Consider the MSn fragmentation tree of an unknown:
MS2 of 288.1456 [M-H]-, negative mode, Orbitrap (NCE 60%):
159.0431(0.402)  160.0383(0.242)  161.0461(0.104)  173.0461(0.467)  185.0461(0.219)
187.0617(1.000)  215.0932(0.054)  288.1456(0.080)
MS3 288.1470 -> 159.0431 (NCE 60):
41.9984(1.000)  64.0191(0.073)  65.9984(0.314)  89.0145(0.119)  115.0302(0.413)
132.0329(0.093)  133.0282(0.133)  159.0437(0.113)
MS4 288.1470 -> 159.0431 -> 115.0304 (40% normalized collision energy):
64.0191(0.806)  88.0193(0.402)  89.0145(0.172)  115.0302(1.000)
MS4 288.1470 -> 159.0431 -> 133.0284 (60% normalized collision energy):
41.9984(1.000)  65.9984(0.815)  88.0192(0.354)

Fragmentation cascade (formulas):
C14H18N5O2- -(C6H13N2O)-> C8H5N3O- -(CH2NO)-> C7H3N2-
C14H18N5O2- -(C6H13N2O)-> C8H5N3O- -(C2H2)-> C6H3N3O-
Candidate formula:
C14H19N5O2
Molecular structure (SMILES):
O(C)CCN1CCN(c2nccc3c(=O)[nH]cnc23)CC1
